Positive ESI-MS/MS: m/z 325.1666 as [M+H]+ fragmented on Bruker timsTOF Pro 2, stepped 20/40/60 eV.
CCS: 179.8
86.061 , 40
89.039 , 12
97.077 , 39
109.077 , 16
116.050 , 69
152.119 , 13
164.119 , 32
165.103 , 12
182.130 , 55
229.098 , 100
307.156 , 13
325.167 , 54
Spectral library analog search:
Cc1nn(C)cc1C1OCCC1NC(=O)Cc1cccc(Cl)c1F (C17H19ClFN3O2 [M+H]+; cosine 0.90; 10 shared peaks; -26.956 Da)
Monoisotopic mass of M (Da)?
324.1586
Chemical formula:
C18H20N4O2
RDB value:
11
SMILES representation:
Cc1c(C2OCCC2NC(=O)Cc2ccc(C#N)cc2)cnn1C
